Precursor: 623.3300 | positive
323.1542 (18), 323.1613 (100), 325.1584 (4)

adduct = [2M+Na]+
formula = C15H20N6O
instrument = Bruker timsTOF Pro 2
collision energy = 20 eV
ccs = 256.4
